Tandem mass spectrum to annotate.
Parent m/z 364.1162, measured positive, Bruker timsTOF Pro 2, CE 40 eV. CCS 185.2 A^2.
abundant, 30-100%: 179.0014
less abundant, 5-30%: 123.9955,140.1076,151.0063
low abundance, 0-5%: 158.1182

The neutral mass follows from [M+H]+ as 364.1162 - 1.0073 = 363.1089 Da.
formula_candidates=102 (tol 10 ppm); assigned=C16H18ClN5O3; error=-2.5 ppm; rdbe=10
Main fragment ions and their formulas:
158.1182 C8H16NO2+, loss of C8H3ClN4O
140.1076 C8H14NO+, loss of C8H5ClN4O2
123.9955 C6H3ClN+, loss of C10H16N4O3
Observed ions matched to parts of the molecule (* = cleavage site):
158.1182 *N1CCCCC1CCC(=O)O
Solution: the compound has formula C16H18ClN5O3 and SMILES O=C(O)CCC1CCCCN1C(=O)c1ccc(-n2cnnn2)cc1Cl.
